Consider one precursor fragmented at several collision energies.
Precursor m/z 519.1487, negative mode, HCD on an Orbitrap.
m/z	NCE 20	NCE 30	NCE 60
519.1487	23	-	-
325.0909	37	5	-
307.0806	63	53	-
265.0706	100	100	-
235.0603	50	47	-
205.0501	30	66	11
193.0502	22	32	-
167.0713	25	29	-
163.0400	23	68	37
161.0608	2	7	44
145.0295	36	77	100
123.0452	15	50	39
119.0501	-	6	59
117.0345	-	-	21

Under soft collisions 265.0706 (C13H13O6-) leads; under hard collisions 145.0295 (C9H5O2-) leads.
adduct	[M-H]-
fragments	325.0909 C15H17O8-; 307.0806 C15H15O7-; 265.0706 C13H13O6-; 235.0603 C12H11O5-; 205.0501 C11H9O4-; 193.0502 C10H9O4-; 167.0713 C9H11O3-; 163.0400 C9H7O3-
formula	C25H28O12
class	Cinnamic acids and derivatives / Hydroxycinnamic acids and derivatives
smiles	C=C1C(O)CC2C(C(=O)O)=COC(OC3OC(COC(=O)C=Cc4ccc(O)cc4)C(O)C(O)C3O)C12
